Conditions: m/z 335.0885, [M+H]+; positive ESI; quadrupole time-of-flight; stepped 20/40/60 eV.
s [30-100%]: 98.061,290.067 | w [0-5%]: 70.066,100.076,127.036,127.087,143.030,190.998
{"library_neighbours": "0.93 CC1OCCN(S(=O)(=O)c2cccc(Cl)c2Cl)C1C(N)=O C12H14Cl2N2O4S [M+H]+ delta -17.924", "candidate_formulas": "C14H19ClO7 (-2.1 ppm), C10H11N10O2P (+2.4 ppm), C14H20FO4PS (+2.5 ppm), C13H16F2N2O4S (+4.0 ppm); 98 CHNOPSFCl formulas within 10 ppm", "formula": "C13H16F2N2O4S", "fragments": "290.067 C12H14F2NO3S+, 127.036 C7H5F2+, 100.076 C5H10NO+, 98.061 C5H8NO+", "smiles": "Cc1cc(S(=O)(=O)N2CCOC(C)C2C(N)=O)c(F)cc1F", "name": "(2R,3S)-4-(2,4-difluoro-5-methylbenzenesulfonyl)-2-methylmorpholine-3-carboxamide"}
